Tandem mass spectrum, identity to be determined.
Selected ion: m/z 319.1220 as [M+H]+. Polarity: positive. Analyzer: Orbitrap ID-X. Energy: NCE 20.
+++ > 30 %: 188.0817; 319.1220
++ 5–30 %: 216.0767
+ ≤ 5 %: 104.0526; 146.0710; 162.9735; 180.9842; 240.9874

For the [M+H]+ case the neutral comes to 319.1220 - 1.0073 = 318.1147 Da.
5 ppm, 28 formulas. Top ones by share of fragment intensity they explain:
C15H18N4O2S -1.0 ppm, 93%
C10H19ClN8S +1.7 ppm, 80%
C7H20ClFN8OS -1.9 ppm, 93%
Candidate C15H18N4O2S preferred (-1.0 ppm, RDBE 9); candidates such as C7H20ClFN8OS achieve the same coverage only with more heteroatom kinds.
Proposed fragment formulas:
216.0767 C11H10N3O2+, loss of C4H9NS
188.0817 C10H10N3O+, loss of C5H9NOS
104.0526 C4H10NS+, loss of C11H9N3O2
Which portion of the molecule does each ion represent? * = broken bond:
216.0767 *C(=O)C1CN(c2ncccc2C#N)CCO1
188.0817 *C1CN(c2ncccc2C#N)CCO1
104.0526 *N1CCSCC1
We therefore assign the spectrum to N#Cc1cccnc1N1CCOC(C(=O)N2CCSCC2)C1, a compound of formula C15H18N4O2S.
